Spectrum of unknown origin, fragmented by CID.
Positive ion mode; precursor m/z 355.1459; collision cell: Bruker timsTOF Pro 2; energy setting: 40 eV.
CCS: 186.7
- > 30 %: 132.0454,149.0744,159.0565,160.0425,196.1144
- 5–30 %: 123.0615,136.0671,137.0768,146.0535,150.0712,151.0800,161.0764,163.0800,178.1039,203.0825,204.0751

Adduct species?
[M+H]+
Neutral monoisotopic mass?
354.1380
Write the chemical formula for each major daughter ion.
196.1144 C11H15FNO+; 178.1039 C11H13FN+; 163.0800 C10H10FN+; 161.0764 C11H10F+; 151.0800 C9H10FN+; 146.0535 C10H7F+; 137.0768 C9H10F+; 123.0615 C8H8F+
Determine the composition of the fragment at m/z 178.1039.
C11H13FN+
Neutral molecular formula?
C20H19FN2O3
Compute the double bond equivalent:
12
Give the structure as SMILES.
Cc1cc(C2CN(C(=O)Cc3noc4ccccc34)CCO2)ccc1F
